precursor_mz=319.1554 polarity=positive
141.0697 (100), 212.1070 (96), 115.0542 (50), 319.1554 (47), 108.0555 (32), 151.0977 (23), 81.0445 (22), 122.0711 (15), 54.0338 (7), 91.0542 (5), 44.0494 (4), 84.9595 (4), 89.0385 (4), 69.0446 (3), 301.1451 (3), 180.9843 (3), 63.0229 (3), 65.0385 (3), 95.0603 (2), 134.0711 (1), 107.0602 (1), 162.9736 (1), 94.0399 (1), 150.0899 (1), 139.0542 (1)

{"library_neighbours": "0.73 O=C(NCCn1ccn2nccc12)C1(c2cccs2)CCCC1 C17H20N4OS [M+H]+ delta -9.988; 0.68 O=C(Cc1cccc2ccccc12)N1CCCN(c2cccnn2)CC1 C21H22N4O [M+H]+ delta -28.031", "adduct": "[M+H]+", "neutral_mass": "318.1481", "formula": "C19H18N4O", "smiles": "O=C(Cc1cccc2ccccc12)NCCn1ccn2nccc12", "instrument": "Orbitrap ID-X, MSn scans merged into one pseudo-MS2", "collision_energy": "stepped or merged NCE 20/30/40/60"}
